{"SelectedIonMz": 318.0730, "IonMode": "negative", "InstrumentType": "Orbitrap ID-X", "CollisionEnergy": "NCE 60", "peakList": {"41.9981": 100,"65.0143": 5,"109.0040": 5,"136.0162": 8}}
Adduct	[M-H]-
Formula	C14H13N3O6
Precursor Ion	C14H12N3O6-
Name	S.pombe lumazine synthase-IN-1
Smiles	COc1ccc(C=Cc2[nH]c(=O)[nH]c(=O)c2[N+](=O)[O-])cc1OC
